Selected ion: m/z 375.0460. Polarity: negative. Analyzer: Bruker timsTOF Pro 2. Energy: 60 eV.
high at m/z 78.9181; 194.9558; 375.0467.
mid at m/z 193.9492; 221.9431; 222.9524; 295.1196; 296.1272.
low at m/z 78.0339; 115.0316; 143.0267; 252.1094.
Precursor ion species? [M-H]-
So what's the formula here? C16H17BrN4O2
Translate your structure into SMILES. C1CC2(CCN1C(=O)c1c[nH]c3ncc(Br)cc13)CNC(=O)C2
